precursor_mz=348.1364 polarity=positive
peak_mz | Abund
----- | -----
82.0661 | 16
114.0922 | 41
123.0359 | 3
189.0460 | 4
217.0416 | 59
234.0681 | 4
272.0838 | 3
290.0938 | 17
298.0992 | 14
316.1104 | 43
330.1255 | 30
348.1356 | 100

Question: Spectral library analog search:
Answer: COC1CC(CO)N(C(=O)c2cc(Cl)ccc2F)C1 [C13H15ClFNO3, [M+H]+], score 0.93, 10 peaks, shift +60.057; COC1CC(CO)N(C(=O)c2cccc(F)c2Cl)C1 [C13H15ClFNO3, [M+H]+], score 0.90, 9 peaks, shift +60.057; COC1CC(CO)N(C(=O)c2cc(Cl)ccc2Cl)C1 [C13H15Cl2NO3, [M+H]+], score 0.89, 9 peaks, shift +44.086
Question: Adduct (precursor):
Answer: [M+H]+
Question: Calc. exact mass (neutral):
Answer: 347.1281
Question: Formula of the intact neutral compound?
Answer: C17H18FN3O4
Question: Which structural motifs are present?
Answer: amide, alcohol, methoxy, benzene ring, pyrrolidine, aryl fluoride
Question: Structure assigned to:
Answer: 2-(2-fluorophenyl)-6-[(2S,4R)-2-(hydroxymethyl)-4-methoxypyrrolidine-1-carbonyl]-2,3-dihydropyridazin-3-one
Question: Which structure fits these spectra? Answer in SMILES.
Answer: COC1CC(CO)N(C(=O)c2ccc(=O)n(-c3ccccc3F)n2)C1
Question: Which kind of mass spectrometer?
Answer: Bruker timsTOF Pro 2
Question: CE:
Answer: 20 eV
Question: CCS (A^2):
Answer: 180.0
